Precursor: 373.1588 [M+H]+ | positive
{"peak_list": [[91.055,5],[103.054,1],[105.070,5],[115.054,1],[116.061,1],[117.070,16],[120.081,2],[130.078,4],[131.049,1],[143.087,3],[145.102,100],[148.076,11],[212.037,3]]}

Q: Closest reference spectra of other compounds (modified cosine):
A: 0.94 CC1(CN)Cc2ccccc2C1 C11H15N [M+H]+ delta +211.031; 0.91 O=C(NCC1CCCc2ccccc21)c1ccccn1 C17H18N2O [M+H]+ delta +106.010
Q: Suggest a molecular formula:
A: C20H24N2O3S
Q: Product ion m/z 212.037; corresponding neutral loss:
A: C11H15N
Q: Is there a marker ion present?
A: 91.055 = benzyl/tropylium
Q: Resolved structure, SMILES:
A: S(N)(=O)(=O)c1cc(C)c(C)c(C(=O)NC2CC(C)(C)c3ccccc32)c1
Q: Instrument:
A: Bruker timsTOF Pro 2
Q: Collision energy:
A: 40 eV
Q: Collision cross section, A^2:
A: 196.9
